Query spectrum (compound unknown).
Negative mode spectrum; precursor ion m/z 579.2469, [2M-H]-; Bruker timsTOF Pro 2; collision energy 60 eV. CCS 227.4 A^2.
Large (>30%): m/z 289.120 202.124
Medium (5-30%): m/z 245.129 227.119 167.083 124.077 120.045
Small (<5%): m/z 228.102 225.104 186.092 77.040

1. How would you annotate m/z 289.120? C15H17N2O4-
2. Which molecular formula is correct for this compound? C15H18N2O4
3. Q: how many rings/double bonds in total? 8
4. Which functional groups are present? carboxylic acid; amide; benzene ring; piperidine
5. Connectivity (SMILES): NC(=O)CC1CCCCN1C(=O)c1ccc(C(=O)O)cc1
